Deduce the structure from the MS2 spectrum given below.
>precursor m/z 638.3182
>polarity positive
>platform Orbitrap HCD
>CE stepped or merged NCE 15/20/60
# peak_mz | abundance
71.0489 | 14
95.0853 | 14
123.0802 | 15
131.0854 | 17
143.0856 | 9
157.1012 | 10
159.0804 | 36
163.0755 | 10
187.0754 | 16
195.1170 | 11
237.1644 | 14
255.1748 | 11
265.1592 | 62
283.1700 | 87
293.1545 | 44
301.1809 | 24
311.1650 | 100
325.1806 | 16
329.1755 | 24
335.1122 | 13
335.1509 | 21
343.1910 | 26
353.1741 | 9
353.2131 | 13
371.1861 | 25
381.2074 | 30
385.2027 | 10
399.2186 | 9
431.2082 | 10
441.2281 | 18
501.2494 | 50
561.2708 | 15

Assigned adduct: [M+NH4]+. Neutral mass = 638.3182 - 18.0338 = 620.2844 Da.
For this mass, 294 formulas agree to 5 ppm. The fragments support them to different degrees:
C31H42F2N4O5S 0.0 ppm, 94%
C34H39ClF2N6O +0.3 ppm, 100%
C33H48O7S2 +0.4 ppm, 100%
C33H40N4O8 -0.4 ppm, 100%
C32H44O12 +1.8 ppm, 97%
Tied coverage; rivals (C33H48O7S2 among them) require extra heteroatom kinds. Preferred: C32H44O12, +1.8 ppm, RDBE 11.
Which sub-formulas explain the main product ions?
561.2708 C30H41O10+, loss of C2H7NO2
501.2494 C28H37O8+, loss of C4H11NO4
441.2281 C26H33O6+, loss of C6H15NO6
431.2082 C24H31O7+, loss of C8H17NO5
71.0489 C4H7O+, loss of C28H41NO11
Substructures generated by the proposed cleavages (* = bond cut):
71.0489 *C(=O)C(C)C
Which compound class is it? Prenol lipids / Diterpenoids
Family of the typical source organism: Euphorbiaceae
With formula C32H44O12, the structure that explains the spectrum is O=C(C)OC1C(C)CC2(OC(C)=O)C(=O)C(C)C=CC(C)(C)C(=O)C(OC(=O)C(C)C)C(OC(C)=O)C(=C)C(OC(C)=O)C12.
